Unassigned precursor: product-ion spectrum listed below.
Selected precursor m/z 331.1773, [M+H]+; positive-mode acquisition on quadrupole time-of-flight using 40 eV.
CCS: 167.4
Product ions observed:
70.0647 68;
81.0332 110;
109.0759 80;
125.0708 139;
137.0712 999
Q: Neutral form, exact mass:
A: 330.1692
Q: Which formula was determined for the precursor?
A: C17H23N4O3+
Q: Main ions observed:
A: 137.0712 C7H9N2O+; 125.0708 C6H9N2O+; 109.0759 C6H9N2+; 81.0332 C5H5O+; 70.0647 C4H8N+
Q: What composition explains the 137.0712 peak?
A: C7H9N2O+
Q: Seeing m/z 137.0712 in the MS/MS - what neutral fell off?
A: C10H14N2O2
Q: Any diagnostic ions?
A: 70.0647 = pyrrolinium (proline/pyrrolidine immonium)
Q: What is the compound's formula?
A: C17H22N4O3
Q: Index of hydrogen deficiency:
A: 9
Q: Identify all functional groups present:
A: amide; tertiary amine; pyrrolidine; furan; imidazole
Q: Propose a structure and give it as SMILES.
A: O=C(NCc1ccco1)C1CCCN1Cc1cnc2n1CCOC2
Q: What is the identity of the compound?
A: N-[(furan-2-yl)methyl]-1-({5H,6H,8H-imidazo[2,1-c][1,4]oxazin-3-yl}methyl)pyrrolidine-2-carboxamide
